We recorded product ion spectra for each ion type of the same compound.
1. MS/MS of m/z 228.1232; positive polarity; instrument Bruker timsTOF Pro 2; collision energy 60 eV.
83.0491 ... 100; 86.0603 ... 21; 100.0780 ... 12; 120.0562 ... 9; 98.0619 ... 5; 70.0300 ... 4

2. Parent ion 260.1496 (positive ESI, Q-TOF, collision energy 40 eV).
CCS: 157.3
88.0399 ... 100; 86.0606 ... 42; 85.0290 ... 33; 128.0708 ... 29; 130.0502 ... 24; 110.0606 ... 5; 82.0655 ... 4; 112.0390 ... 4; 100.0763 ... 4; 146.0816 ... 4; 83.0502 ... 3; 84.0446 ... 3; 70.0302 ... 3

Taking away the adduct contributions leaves 259.1421 from 228.1232 as [M+H-CH3OH]+, 259.1423 from 260.1496 as [M+H]+.
formula: C12H21NO5
fragments: from the [M+H]+ precursor, 130.0502 C5H8NO3+; 128.0708 C6H10NO2+; 88.0399 C3H6NO2+; 86.0606 C4H8NO+; 85.0290 C4H5O2+
smiles: COC(C)(C)CC(=O)N1CCOC(CC(=O)O)C1
